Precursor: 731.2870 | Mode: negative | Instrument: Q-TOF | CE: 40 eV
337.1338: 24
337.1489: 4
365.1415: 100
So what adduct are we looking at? [2M-H]-
Proposed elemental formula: C15H22N6O3S
Putative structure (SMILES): CC1CN(CCNS(=O)(=O)c2cccc(-n3cnnn3)c2)CC(C)O1
